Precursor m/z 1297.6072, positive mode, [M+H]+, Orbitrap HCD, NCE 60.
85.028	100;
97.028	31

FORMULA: C60H96O30
FRAGMENTS: 97.028 C5H5O2+, 85.028 C4H5O2+
CLASS: Prenol lipids / Terpene glycosides
NP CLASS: Terpenoids > Triterpenoids > Oleanane triterpenoids
SMILES: CC1(C)CCC2(C(=O)OC3OC(COC4OC(CO)C(O)C(O)C4OC4OC(CO)C(O)C(O)C4O)C(O)C(OC4OC(CO)C(O)C(O)C4O)C3O)CCC3(C)C(=CCC4C5(C)CCC(O)C(C)(C(=O)OC6OC(CO)C(O)C(O)C6O)C5CCC43C)C2C1
MAIN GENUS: Gypsophila
